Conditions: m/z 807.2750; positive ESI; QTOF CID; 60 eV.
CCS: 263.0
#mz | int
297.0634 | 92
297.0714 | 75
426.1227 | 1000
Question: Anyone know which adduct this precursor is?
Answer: [2M+H]+
Question: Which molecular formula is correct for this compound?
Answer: C23H18FN3O3
Question: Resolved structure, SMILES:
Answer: O=C(NCc1ccccc1)c1cccc(OCc2nc(-c3ccc(F)cc3)no2)c1
